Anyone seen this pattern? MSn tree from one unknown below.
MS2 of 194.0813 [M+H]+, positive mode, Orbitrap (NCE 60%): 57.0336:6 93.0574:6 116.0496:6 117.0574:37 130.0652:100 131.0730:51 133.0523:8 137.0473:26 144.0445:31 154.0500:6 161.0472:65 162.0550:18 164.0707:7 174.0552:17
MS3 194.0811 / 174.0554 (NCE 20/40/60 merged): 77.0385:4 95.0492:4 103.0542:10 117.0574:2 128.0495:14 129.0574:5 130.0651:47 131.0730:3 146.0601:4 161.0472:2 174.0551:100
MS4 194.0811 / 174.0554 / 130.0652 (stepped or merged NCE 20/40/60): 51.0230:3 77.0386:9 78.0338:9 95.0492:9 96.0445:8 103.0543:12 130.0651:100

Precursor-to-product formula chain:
C10H12NO3+, minus H4O gives C10H8NO2+, minus CO2 gives C9H8N+
{"formula": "C10H11NO3", "smiles": "O=C(O)c1ccnc(C2CCCO2)c1"}
